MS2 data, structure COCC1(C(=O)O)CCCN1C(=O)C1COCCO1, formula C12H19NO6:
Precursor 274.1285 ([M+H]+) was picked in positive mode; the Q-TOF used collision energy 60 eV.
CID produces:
80.050/14 C5H6N+
82.066/100 C5H8N+
87.044/27 C4H7O2+
100.076/25 C5H10NO+
110.060/17 C6H8NO+
114.092/54 C6H12NO+
128.071/6 C6H10NO2+
156.067/6 C7H10NO3+
Ion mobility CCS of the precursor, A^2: 154.3
